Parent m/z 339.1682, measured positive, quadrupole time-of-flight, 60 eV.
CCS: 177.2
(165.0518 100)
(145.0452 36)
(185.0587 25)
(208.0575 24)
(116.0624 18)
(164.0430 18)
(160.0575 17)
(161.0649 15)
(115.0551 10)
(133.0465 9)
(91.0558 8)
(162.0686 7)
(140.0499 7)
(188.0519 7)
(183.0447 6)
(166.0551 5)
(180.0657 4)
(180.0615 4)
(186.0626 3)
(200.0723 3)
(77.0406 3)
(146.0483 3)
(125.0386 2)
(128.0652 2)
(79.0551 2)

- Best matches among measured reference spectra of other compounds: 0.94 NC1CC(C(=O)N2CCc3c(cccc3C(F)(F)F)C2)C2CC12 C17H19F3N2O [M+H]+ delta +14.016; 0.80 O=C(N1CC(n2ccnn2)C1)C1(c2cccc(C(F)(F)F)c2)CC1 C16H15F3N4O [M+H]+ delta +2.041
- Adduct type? [M+H]+
- Provide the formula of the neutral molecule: C18H21F3N2O
- Write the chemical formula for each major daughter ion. 208.0575 C11H8F2NO+; 185.0587 C10H8F3+; 145.0452 C10H6F+
- Calc. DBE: 8
- What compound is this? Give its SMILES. NC1CC2CC(C(=O)N3CCc4c(cccc4C(F)(F)F)C3)CC12
